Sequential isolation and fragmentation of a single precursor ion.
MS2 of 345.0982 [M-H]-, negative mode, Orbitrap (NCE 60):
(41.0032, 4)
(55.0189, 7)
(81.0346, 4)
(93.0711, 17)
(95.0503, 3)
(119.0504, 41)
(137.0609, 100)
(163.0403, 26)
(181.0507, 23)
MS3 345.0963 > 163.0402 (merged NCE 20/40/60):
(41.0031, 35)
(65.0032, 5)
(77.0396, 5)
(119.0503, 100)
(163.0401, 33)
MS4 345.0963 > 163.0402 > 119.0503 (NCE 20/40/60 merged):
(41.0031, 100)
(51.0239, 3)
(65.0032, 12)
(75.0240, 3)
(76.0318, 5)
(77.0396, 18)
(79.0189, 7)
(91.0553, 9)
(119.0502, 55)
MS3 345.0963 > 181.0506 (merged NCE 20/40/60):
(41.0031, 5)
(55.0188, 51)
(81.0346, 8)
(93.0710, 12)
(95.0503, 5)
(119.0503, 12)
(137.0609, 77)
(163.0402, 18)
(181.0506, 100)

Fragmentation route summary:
C18H17O7- -(C9H10O4)-> C9H7O3- -(CO2)-> C8H7O-
C18H17O7- -(C9H8O3)-> C9H9O4-
Formula	C18H18O7
Class	Phenylpropanoids and polyketides / Depsides and depsidones
Smiles	Cc1cc(C(=O)Oc2c(C)cc(C(=O)O)c(O)c2C)c(O)c(C)c1O
